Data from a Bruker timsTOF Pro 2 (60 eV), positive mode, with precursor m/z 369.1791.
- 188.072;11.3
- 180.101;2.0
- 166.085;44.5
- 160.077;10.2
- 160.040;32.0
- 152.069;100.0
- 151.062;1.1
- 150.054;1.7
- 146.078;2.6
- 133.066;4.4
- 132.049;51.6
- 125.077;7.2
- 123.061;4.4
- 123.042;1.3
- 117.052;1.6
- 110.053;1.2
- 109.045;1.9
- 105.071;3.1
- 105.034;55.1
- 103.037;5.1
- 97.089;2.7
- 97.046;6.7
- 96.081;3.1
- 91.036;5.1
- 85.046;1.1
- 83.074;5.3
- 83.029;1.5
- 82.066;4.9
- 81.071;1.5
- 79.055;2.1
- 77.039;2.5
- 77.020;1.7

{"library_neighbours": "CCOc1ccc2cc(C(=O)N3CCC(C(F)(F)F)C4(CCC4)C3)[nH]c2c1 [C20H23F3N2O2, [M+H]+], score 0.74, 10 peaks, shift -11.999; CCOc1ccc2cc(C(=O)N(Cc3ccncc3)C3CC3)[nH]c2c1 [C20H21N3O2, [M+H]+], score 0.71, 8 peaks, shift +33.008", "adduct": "[M+H]+", "neutral_mass": "368.1712", "formula": "C19H23F3N2O2", "fragments": "166.085 C7H11F3N+, 160.040 C9H6NO2+, 152.069 C6H9F3N+", "smiles": "CCOc1ccc2cc(C(=O)N3CCC(C(F)(F)F)C(C)(C)C3)[nH]c2c1", "name": "2-[3,3-dimethyl-4-(trifluoromethyl)piperidine-1-carbonyl]-6-ethoxy-1H-indole"}
